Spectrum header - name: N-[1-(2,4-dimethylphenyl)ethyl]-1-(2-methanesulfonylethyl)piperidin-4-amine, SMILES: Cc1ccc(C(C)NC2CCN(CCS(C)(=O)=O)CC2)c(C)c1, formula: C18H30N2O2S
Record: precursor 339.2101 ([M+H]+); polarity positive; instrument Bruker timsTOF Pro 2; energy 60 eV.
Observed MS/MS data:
77.039=8 <C6H5+>|79.054=8 <C6H7+>|91.054=38 <C7H7+>|93.070=7 <C7H9+>|96.081=3 <C6H10N+>|103.055=7 <C8H7+>|105.070=80 <C8H9+>|107.086=4 <C8H11+>|115.055=26 <C9H7+>|117.070=27 <C9H9+>|118.078=25 <C9H10+>|129.070=3 <C10H9+>|131.086=43 <C10H11+>|133.102=100 <C10H13+>
CCS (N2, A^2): 178.8
